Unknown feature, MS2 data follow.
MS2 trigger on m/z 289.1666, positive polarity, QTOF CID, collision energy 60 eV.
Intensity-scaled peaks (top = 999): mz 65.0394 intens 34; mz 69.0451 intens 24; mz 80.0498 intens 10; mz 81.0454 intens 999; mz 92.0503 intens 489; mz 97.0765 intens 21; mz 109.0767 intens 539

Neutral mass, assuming [M+H]+: 289.1666 - 1.0073 = 288.1593 Da.
Mass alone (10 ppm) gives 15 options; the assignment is C15H20N4O2, error +2.4 ppm, RDBE 8.
Can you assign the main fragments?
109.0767 C6H9N2+, loss of C9H12N2O2
92.0503 C6H6N+, loss of C9H15N3O2
81.0454 C4H5N2+, loss of C11H16N2O2
Annotation: C(CN(Cc1cccnc1)Cc1nccn1CC)C(=O)O, C15H20N4O2
